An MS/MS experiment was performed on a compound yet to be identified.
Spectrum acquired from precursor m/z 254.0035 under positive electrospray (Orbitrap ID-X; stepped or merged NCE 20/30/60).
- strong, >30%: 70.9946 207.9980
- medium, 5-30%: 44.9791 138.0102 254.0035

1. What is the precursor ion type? [M+H]+
2. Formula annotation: C11H8ClNO2S
3. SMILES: c1cccc(Cl)c1-c1nc(CC(=O)O)cs1
